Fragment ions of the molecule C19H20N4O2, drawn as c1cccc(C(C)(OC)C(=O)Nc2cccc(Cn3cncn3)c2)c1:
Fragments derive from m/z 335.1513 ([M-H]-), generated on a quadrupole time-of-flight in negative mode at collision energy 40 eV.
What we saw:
over 30%: 119.050, 117.035, 199.063, 172.052, 303.126. 5 to 30%: 173.084, 144.046, 171.057.
CCS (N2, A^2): 187.2
